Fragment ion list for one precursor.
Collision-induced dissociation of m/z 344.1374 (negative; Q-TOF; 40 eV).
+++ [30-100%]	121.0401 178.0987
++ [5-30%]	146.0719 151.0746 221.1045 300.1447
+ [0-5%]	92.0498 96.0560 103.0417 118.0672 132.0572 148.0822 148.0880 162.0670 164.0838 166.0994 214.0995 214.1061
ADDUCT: [M-H]-
FORMULA: C16H19N5O4
SMILES: COCc1nc(C2CCCCN2C(=O)c2ccc(C(=O)O)cn2)n[nH]1
